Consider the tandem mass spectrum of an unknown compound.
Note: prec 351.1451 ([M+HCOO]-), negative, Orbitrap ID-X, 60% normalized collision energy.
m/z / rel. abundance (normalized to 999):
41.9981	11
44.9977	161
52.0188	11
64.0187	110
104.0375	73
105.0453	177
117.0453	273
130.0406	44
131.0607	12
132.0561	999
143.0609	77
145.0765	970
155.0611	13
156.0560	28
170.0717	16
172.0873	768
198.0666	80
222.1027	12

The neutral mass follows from [M+HCOO]- as 351.1451 - 44.9982 = 306.1469 Da.
Accurate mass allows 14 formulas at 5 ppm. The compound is C18H18N4O (-3.8 ppm, 12 rings plus double bonds).
Top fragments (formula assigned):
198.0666 C11H8N3O-, loss of C8H11NO2
172.0873 C10H10N3-, loss of C9H9NO3
145.0765 C9H9N2-, loss of C10H10N2O3
132.0561 C7H6N3-, loss of C12H13NO3
117.0453 C7H5N2-, loss of C12H14N2O3
105.0453 C6H5N2-, loss of C13H14N2O3
64.0187 C4H2N-, loss of C15H17N3O3
Putative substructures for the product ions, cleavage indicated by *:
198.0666 *C(=O)CCC(*)Nc1cc(C)c(C#N)cn1
172.0873 *CCC(*)Nc1cc(C)c(C#N)cn1
132.0561 *Nc1cc(C)c(C#N)cn1
117.0453 *c1cc(C)c(C#N)cn1
Final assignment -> rac-4-methyl-6-{[(2R,3S)-6-oxo-2-phenylpiperidin-3-yl]amino}pyridine-3-carbonitrile, C18H18N4O, Cc1cc(NC2CCC(=O)NC2c2ccccc2)ncc1C#N
